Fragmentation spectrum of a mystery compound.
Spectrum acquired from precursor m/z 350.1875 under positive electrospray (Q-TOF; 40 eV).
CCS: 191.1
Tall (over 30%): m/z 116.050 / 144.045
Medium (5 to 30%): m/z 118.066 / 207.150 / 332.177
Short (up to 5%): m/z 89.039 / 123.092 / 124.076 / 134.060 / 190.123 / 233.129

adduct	[M+H]+
neutral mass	349.1790
precursor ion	C21H24N3O2+
fragments	144.045 C9H6NO+, 118.066 C8H8N+, 116.050 C8H6N+
formula	C21H23N3O2
rdbe	12
groups	amide; benzene ring; indole
smiles	Cc1ccc(NC(=O)c2cccc3cc[nH]c23)cc1NC(=O)C(C)(C)C
